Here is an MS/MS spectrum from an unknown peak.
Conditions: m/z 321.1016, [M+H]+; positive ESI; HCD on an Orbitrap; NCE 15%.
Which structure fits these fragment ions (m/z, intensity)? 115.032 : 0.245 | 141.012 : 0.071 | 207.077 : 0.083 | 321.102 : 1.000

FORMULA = C14H16N4O3S
GROUPS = amide; methoxy; benzene ring; thiazole
SMILES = N(=Cc1cccc(OC)c1OC)NC(=O)c1sc(N)nc1C
